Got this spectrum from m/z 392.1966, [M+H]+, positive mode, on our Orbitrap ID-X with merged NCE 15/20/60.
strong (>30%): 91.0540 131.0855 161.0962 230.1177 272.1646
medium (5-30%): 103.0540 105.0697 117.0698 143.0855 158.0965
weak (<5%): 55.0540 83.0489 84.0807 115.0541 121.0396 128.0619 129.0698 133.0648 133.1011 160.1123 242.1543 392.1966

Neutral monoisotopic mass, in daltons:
391.1896
How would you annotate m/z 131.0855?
C10H11+
For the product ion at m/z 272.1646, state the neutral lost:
C6H4N2O
Which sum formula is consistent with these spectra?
C23H25N3O3
Ring/double-bond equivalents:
13
Which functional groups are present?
amide, nitrile, benzene ring, pyridine, piperidine
Identify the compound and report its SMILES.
n1cccc(C#N)c1OC1CCN(C(=O)C2(c3ccccc3)CCOCC2)CC1
